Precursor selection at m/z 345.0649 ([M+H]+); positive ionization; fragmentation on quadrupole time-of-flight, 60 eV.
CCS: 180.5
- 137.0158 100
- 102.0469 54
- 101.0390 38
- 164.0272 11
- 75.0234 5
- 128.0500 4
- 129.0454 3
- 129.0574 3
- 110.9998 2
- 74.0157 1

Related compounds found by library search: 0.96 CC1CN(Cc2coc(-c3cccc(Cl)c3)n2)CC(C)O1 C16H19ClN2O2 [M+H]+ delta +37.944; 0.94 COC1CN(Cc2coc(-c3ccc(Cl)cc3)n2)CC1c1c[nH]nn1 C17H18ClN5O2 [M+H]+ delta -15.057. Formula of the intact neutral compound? C17H13ClN2O4. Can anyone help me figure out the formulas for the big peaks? 164.0272 C9H7ClN+; 128.0500 C9H6N+; 75.0234 C6H3+. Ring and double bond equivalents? 12. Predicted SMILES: COC(=O)c1ccc(=O)n(Cc2coc(-c3cccc(Cl)c3)n2)c1.
